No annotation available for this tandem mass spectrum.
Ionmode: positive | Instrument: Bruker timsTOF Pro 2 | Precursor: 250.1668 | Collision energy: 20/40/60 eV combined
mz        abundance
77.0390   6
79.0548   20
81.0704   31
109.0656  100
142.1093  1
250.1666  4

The [M+H]+ assignment implies a neutral mass of 250.1668 - 1.0073 = 249.1595 Da.
Against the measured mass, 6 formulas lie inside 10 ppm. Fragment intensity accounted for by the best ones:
C12H19N5O +2.3 ppm, 100%
C9H20FN5O2 -2.3 ppm, 83%
C12H27NS2 +4.1 ppm, 0%
C10H24N3O2P -4.4 ppm, 21%
C11H24ClN3O -5.1 ppm, 1%
The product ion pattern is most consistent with C12H19N5O (mass error +2.3 ppm, RDBE 6).
Consistent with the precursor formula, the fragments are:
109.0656 C7H9O+, loss of C5H11N5
81.0704 C6H9+, loss of C6H11N5O
79.0548 C6H7+, loss of C6H13N5O
77.0390 C6H5+, loss of C6H15N5O
Cleavage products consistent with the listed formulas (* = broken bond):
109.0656 *C(=O)C1C2CCCC21
81.0704 *C1C2CCCC12
79.0548 *C1C2CCCC12
All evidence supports C12H19N5O with the connectivity N(C(=O)C1C2CCCC21)C(CCC)c1nnn[nH]1.
